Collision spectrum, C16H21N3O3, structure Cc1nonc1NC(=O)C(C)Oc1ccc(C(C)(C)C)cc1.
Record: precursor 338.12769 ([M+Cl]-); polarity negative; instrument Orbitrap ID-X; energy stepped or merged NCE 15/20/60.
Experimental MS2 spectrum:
302.15097	100
261.12424	4
149.09626	45
133.06504	2
111.01938	18
67.02949	3
41.99797	10
